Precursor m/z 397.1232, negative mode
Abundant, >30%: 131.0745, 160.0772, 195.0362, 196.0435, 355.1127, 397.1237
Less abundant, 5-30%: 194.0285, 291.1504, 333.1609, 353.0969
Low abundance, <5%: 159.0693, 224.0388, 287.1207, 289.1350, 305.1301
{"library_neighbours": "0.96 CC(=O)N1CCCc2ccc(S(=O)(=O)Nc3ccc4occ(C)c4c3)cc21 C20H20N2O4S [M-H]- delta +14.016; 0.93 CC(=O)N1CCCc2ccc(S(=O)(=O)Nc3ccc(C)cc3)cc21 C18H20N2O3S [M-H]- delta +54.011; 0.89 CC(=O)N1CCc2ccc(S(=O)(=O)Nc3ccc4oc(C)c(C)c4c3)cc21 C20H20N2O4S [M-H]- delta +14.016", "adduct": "[M-H]-", "neutral_mass": "398.1300", "formula": "C21H22N2O4S", "precursor_ion": "C21H21N2O4S-", "fragments": "355.1127 C19H19N2O3S-, 196.0435 C9H10NO2S-, 195.0362 C9H9NO2S-, 160.0772 C10H10NO-, 131.0745 C9H9N-", "rdbe": "12", "smiles": "CC(=O)N1CCCc2ccc(S(=O)(=O)Nc3ccc4oc(C)c(C)c4c3)cc21", "instrument": "Bruker timsTOF Pro 2", "collision_energy": "40 eV", "ccs": "197.1"}
